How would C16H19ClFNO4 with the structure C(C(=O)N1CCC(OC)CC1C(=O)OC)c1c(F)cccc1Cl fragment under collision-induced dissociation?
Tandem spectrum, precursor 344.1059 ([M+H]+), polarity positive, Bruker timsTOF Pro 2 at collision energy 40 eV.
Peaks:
**> 30 %** 82.065,114.092,143.007
**5–30 %** 142.087,174.113
**≤ 5 %** 88.040
